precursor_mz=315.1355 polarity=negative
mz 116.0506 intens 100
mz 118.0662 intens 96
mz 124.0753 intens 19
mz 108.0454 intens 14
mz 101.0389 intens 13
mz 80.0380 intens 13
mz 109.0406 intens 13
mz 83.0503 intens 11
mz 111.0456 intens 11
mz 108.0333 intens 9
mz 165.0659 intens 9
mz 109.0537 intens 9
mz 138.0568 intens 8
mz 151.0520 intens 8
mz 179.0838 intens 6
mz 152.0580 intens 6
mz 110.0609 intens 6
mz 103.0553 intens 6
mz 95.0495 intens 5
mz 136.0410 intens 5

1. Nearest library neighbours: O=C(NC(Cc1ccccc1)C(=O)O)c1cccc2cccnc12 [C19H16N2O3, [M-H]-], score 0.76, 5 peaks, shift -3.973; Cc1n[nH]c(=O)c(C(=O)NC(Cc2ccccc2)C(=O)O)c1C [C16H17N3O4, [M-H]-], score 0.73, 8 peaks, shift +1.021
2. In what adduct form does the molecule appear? [M-H]-
3. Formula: C17H20N2O4
4. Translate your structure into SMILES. Cc1noc(C(C)C)c1C(=O)NC(Cc1ccccc1)C(=O)O
5. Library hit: 2-{[3-methyl-5-(propan-2-yl)-1,2-oxazol-4-yl]formamido}-3-phenylpropanoic acid
6. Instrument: Bruker timsTOF Pro 2
7. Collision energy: 60 eV
8. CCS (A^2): 174.1
